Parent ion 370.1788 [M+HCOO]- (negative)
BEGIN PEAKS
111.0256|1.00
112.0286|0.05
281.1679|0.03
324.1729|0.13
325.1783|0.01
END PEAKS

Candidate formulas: C16H24FN3O3 (+1.3 ppm), C19H23N3O2 (+4.8 ppm), C16H27ClF3N (+6.7 ppm), C24H23N (-7.5 ppm); 27 CHNOPSFCl formulas within 10 ppm. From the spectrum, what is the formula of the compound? C16H24FN3O3. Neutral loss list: CH2O2 (formic acid from the adduct) to 324.1729. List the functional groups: amide, urea, benzene ring, aryl fluoride. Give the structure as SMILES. CC(NC(N)=O)C(=O)NC(COc1ccccc1F)C(C)(C)C. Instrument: Bruker timsTOF Pro 2. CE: 20 eV. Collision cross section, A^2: 185.2.
